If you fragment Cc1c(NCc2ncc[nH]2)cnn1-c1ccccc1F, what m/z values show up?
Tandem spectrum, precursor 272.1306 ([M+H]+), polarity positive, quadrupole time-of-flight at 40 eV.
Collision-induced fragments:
strong (>30%): 81.045 136.056 148.057 175.068
medium (5-30%): 69.045 82.053 122.040 128.050 138.071 145.077 146.040 155.061 163.068 172.087 192.094 204.093
CCS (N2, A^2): 163.0
